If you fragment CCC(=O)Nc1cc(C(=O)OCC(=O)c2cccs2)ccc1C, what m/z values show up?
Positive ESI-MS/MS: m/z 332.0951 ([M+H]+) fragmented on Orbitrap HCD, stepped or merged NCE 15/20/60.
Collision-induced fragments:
HIGH [over 30%] at m/z 190.086.
MID [5 to 30%] at m/z 162.091, 79.054, 107.049, 106.065, 57.033.
LOW [up to 5%] at m/z 134.060, 124.075, 147.067.
